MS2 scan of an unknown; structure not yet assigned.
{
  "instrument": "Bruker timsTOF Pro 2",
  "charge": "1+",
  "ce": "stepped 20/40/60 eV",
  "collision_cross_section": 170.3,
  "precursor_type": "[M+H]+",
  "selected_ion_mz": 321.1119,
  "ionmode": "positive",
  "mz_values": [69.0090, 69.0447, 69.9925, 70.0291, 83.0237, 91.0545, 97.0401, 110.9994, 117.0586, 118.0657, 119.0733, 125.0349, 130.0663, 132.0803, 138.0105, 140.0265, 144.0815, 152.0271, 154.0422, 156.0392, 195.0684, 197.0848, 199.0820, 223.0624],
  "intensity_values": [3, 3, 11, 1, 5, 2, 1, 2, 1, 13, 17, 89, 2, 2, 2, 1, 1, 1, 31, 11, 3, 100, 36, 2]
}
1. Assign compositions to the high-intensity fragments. 197.0848 C10H14ClN2+; 154.0422 C8H9ClN+; 125.0349 C5H5N2O2+; 119.0733 C8H9N+; 118.0657 C8H8N+; 83.0237 C3H3N2O+
2. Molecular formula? C15H17ClN4O2
3. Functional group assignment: aniline nitrogen; urea; benzene ring; piperazine; aryl chloride
4. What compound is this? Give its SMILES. Cc1cc(NC(=O)N2CCN(c3cccc(Cl)c3)CC2)no1
